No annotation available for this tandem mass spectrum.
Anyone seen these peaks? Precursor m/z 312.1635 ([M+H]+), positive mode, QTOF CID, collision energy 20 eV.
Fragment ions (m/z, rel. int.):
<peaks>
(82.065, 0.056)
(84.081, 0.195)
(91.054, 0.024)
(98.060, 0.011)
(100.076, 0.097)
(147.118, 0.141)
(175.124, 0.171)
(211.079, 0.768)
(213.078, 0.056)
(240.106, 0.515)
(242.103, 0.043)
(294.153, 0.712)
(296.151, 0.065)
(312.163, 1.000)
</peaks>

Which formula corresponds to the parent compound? C16H25NO3S. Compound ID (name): 1-[4-(3-methylbutyl)benzenesulfonyl]piperidin-4-ol. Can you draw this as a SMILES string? CC(C)CCc1ccc(S(=O)(=O)N2CCC(O)CC2)cc1.
